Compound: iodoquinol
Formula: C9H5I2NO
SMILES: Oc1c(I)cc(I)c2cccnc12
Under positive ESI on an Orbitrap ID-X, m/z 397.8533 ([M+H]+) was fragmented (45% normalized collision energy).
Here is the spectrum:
# > 30 %
144.044 [C9H6NO+]; 270.948 [C9H6INO+]
# ≤ 5 %
242.953 [C8H6IN+]; 397.853 [C9H6I2NO+]
